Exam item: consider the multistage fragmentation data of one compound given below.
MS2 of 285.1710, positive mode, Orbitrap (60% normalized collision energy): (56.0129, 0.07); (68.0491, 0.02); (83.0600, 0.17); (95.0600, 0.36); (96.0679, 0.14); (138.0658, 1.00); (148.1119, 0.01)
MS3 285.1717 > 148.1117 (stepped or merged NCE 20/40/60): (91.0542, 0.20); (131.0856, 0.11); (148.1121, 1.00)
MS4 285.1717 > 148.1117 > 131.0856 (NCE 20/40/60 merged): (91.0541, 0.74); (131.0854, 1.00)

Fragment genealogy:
C16H21N4O+ -(C6H7N3O)-> C10H14N+ -(H3N)-> C10H11+
Question: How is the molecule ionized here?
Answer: [M+H]+
Question: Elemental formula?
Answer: C16H20N4O
Question: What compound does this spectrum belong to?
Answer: N-[(1-methyl-1H-imidazol-5-yl)methyl]-3-phenylpyrrolidine-1-carboxamide
Question: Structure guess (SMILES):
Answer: Cn1cncc1CNC(=O)N1CCC(c2ccccc2)C1
